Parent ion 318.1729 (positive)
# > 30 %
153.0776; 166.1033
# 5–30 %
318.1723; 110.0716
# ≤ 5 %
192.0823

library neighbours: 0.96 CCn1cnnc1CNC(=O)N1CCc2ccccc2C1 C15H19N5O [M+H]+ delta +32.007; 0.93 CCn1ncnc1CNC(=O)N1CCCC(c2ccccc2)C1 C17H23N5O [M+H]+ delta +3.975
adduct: [M+H]+
formula: C16H20FN5O
groups: urea; benzene ring; pyrrolidine; aryl fluoride
name: 3-(3-fluorophenyl)-N-[1-(4-methyl-4H-1,2,4-triazol-3-yl)ethyl]pyrrolidine-1-carboxamide
smiles: CC(NC(=O)N1CCC(c2cccc(F)c2)C1)c1nncn1C
instrument: Bruker timsTOF Pro 2
collision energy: 20 eV
ccs: 178.8
